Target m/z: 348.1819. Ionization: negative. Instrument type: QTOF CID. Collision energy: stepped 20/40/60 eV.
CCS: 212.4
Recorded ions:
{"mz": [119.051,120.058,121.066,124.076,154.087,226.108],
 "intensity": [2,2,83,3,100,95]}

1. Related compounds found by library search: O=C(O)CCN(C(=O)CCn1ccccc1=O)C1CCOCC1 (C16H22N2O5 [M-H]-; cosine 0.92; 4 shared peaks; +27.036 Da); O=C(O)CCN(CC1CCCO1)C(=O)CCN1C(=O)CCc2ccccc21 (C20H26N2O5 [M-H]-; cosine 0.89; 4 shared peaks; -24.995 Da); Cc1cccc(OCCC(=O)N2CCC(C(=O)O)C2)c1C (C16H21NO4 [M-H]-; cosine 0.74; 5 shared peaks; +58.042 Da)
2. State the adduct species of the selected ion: [M-H]-
3. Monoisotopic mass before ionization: 349.1889
4. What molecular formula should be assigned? C19H27NO5
5. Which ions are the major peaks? 226.108 C11H16NO4-; 154.087 C8H12NO2-; 121.066 C8H9O-
6. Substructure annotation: carboxylic acid, amide, benzene ring
7. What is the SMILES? Cc1cccc(OCCC(=O)N(CCC(=O)O)C2CCOCC2)c1C
